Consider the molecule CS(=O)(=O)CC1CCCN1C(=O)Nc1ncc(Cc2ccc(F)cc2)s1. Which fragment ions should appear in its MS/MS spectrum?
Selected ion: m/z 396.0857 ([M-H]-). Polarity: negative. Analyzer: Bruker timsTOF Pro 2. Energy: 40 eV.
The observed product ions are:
30-100%: 207.040, 97.994, 180.029. 5-30%: 78.985. 0-5%: 153.018.
